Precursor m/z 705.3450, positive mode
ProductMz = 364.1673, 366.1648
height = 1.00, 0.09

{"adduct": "[2M+Na]+", "formula": "C16H27N3O3S", "instrument": "Bruker timsTOF Pro 2", "collision_energy": "40 eV", "ccs": "267.6"}
